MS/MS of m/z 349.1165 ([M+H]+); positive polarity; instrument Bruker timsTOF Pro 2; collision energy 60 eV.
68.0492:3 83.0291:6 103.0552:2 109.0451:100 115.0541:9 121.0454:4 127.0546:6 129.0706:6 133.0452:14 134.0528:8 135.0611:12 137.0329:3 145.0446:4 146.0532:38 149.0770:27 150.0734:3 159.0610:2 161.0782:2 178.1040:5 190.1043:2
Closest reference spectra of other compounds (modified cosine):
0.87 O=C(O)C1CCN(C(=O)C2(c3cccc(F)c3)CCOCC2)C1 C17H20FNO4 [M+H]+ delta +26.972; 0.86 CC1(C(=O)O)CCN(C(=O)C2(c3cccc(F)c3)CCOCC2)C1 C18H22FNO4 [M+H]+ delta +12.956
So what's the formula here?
C15H16F4N2O3
Fragment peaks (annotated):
145.0446 C10H6F+, 134.0528 C9H7F+, 133.0452 C9H6F+, 127.0546 C10H7+, 121.0454 C8H6F+, 115.0541 C9H7+, 109.0451 C7H6F+, 68.0492 C4H6N+
IHD?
7
Output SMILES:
O=C(CO)N1CCC(c2ccc(F)cc2)C(NC(=O)C(F)(F)F)C1
Compound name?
2,2,2-trifluoro-N-[4-(4-fluorophenyl)-1-(2-hydroxyacetyl)piperidin-3-yl]acetamide
